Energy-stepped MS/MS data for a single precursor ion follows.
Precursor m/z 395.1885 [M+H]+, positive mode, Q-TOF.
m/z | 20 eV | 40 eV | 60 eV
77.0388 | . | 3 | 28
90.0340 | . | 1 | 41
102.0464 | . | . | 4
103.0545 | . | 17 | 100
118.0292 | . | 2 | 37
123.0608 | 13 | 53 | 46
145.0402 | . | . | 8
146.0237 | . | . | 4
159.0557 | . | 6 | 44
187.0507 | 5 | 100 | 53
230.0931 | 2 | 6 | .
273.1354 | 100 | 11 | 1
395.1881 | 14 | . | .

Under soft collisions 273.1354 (C14H17N4O2+) leads; under hard collisions 103.0545 (C8H7+) leads.
Main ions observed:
273.1354 C14H17N4O2+, 187.0507 C10H7N2O2+, 159.0557 C9H7N2O+, 123.0608 C8H8F+, 118.0292 C7H4NO+, 103.0545 C8H7+, 90.0340 C6H4N+, 77.0388 C6H5+
Assigned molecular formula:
C22H23FN4O2
Best-matching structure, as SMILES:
Cc1nnc(-c2cccc(C(=O)N3CCN(C(C)c4cccc(F)c4)CC3)c2)o1
